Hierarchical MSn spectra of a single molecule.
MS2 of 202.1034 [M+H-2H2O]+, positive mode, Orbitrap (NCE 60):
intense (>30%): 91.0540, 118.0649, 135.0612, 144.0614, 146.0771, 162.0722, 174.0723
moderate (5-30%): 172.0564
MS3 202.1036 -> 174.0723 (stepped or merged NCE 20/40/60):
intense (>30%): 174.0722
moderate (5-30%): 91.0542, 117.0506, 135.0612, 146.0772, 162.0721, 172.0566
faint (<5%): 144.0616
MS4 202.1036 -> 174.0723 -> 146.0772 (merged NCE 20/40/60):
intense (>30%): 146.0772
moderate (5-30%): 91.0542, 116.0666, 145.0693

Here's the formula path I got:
C11H13BNO2+ -(C2H4)-> C9H9BNO2+ -(CO)-> C8H9BNO+
Candidate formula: C11H16BNO4. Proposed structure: NCC1OB(O)c2c(OCCCO)cccc21. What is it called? Epetraborole.
